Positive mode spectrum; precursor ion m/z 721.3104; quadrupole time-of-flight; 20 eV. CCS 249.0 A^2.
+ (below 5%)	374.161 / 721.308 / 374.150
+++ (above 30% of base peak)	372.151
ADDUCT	[2M+Na]+
FORMULA	C18H21F2N3O2
